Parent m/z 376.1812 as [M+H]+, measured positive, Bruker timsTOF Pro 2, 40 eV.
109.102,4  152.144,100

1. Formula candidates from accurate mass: C14H28ClF2N3O4 (+0.8 ppm), C26H21N3 (+1.0 ppm), C18H25N5O2S (+2.7 ppm); 72 CHNOPSFCl formulas within 10 ppm
2. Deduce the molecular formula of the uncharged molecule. C18H25N5O2S
3. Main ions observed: 152.144 C10H18N+, 109.102 C8H13+
4. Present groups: sulfone; tertiary amine; benzene ring; pyrrolidine
5. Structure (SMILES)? CS(=O)(=O)c1ccc(-n2nnnc2CN2CCC3(CCCCC3)C2)cc1
6. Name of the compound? 2-{[1-(4-methanesulfonylphenyl)-1H-1,2,3,4-tetrazol-5-yl]methyl}-2-azaspiro[4.5]decane
